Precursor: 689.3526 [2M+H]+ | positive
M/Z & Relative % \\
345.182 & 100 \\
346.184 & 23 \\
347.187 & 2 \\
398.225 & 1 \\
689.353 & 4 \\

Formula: C19H24N2O4
Fragments: 345.182 C19H25N2O4+
Rdbe: 9
Instrument: Bruker timsTOF Pro 2
Collision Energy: 20 eV
Ccs: 259.3
